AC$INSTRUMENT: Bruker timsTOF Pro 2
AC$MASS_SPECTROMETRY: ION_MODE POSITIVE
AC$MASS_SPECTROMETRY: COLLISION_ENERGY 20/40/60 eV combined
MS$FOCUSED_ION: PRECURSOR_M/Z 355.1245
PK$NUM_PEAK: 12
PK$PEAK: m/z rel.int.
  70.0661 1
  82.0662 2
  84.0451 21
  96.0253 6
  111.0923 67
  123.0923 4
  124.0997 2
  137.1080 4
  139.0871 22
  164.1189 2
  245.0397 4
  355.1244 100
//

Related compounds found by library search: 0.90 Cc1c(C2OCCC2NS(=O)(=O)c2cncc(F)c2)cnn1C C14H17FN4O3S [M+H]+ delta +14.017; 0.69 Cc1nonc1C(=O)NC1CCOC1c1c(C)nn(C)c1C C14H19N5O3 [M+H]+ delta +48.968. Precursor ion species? [M+H]+. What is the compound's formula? C15H19FN4O3S. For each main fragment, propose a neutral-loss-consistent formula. 139.0871 C7H11N2O+, 111.0923 C6H11N2+, 84.0451 C4H6NO+. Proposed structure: Cc1nn(C)c(C)c1C1OCCC1NS(=O)(=O)c1cncc(F)c1.
